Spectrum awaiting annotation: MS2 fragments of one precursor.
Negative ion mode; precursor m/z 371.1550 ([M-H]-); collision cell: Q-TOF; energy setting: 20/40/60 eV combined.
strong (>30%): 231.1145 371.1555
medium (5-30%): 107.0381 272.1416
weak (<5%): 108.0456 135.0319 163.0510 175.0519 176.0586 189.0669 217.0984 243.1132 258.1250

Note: [M-H]- assumed; M = 371.1550 + 1.0073 = 372.1623 Da.
Of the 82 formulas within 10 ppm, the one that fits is C19H24N4O2S (+0.8 ppm, RDBE 10).
The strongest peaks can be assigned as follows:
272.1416 C15H18N3O2-, loss of C4H5NS
258.1250 C14H16N3O2-, loss of C5H7NS
231.1145 C13H15N2O2-, loss of C6H8N2S
217.0984 C12H13N2O2-, loss of C7H10N2S
163.0510 C8H7N2O2-, loss of C11H16N2S
Substructure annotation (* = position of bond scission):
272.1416 *N(C)C1CC12CCN(C(=O)c1c[nH]c(=O)cc1C)CC2
217.0984 *C1(*)CCN(C(=O)c2c[nH]c(=O)cc2C)CC1
Formula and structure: C19H24N4O2S; O=C(c1c[nH]c(=O)cc1C)N1CCC2(CC1)CC2N(C)Cc1nccs1
